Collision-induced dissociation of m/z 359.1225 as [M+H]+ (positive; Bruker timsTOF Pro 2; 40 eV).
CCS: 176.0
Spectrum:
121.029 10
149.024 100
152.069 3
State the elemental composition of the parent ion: C16H18F3N2O4+
What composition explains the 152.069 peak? C6H9F3N+
Which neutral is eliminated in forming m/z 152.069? C10H9NO4
Which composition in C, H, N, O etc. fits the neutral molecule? C16H17F3N2O4
Putative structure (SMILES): C1CC(NC(=O)c2ccc3c(c2)OCO3)CN(C(C)=O)C1C(F)(F)F
Q: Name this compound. N-[1-acetyl-6-(trifluoromethyl)piperidin-3-yl]-1,3-dioxaindane-5-carboxamide
